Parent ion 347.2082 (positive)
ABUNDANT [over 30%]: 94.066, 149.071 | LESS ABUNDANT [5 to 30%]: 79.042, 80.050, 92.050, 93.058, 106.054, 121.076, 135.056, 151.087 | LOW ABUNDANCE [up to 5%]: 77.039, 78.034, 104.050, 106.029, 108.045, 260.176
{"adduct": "[M+H]+", "formula": "C18H26N4O3", "fragments": "151.087 C8H11N2O+; 149.071 C8H9N2O+; 135.056 C7H7N2O+; 121.076 C7H9N2+; 94.066 C6H8N+", "smiles": "CN(C)c1ccc(C(=O)N2CCC(C3CCC(C(N)=O)O3)CC2)cn1", "instrument": "Bruker timsTOF Pro 2", "collision_energy": "60 eV", "ccs": "181.1"}
